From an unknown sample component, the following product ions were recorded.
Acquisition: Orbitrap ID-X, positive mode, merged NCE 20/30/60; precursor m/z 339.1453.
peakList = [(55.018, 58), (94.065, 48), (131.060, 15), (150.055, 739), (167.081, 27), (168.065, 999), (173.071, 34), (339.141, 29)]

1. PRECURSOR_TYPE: [M+H]+
2. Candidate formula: C18H18N4O3
3. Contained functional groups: amide; benzene ring; pyridine
4. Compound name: EiM08-38895
5. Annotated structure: O=c1[nH]c(C)cc(C)c1C(=O)NCCc1nc(-c2ccccc2)no1
